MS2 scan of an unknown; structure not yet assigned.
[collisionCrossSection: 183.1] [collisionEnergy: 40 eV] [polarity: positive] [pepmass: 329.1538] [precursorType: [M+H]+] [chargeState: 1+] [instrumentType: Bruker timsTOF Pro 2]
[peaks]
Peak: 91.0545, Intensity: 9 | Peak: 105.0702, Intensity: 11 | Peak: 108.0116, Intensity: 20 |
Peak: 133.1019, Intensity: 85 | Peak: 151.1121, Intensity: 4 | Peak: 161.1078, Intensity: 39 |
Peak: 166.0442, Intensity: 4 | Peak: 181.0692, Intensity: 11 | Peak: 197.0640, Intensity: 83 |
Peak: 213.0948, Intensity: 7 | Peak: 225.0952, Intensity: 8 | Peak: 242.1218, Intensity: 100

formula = C15H24N2O4S
groups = alcohol, urea, benzene ring
smiles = CC(C)(C)c1ccc(S(=O)(=O)CCNC(=O)NCCO)cc1
